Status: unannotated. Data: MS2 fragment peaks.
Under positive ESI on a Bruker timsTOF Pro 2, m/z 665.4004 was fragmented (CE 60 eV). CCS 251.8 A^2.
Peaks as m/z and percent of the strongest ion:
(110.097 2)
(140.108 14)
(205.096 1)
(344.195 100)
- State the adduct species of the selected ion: [2M+Na]+
- Which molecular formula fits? C17H27N3O3
- Connectivity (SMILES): C1CCC(CCc2nc(C3CN4CCCCC4CO3)no2)OC1
- Name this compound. 3-{octahydropyrido[2,1-c][1,4]oxazin-3-yl}-5-[2-(oxan-2-yl)ethyl]-1,2,4-oxadiazole
